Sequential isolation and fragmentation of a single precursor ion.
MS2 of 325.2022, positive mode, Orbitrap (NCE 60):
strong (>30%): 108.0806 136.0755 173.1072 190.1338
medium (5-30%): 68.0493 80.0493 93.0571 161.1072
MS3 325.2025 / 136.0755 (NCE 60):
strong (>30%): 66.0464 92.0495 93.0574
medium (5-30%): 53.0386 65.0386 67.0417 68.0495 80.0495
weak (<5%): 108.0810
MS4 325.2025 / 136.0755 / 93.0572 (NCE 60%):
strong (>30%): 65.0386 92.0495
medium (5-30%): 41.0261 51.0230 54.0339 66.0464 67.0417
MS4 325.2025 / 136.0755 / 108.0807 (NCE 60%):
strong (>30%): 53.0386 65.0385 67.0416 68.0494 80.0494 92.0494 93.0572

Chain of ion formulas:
C19H25N4O+, minus C11H15N3 gives C8H10NO+, minus C2H3O gives C6H7N+
C19H25N4O+, minus C11H15N3 gives C8H10NO+, minus CO gives C7H10N+
Determine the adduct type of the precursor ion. [M+H]+. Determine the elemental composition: C19H24N4O. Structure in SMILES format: CC(C)c1[nH]ccc1C(=O)N1Cc2ncccc2N2CCCC2C1.
